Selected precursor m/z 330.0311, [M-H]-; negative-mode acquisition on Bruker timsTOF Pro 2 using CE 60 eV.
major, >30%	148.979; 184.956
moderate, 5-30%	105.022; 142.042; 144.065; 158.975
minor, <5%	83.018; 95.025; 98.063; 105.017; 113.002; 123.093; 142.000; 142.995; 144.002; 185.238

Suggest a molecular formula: C14H15Cl2NO4
In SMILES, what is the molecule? O=C(O)CC1CN(C(=O)Cc2cc(Cl)ccc2Cl)CCO1
